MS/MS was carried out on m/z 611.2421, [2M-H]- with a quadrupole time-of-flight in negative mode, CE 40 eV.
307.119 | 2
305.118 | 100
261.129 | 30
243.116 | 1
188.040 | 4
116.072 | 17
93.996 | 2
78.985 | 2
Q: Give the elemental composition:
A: C12H22N2O5S
Q: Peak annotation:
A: 116.072 C5H10NO2-
Q: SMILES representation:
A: C1CC(C(=O)N(CC(=O)O)C(C)C)CCN1S(C)(=O)=O
